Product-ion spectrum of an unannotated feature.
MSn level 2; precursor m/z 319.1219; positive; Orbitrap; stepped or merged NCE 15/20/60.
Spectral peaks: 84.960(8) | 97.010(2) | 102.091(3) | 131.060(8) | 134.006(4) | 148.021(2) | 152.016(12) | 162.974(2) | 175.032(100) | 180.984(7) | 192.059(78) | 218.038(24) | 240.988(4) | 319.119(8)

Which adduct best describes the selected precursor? [M+H]+. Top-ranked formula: C15H18N4O2S. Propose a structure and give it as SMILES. O=C(NCc1nccnc1-c1cccs1)NC1CCOCC1.
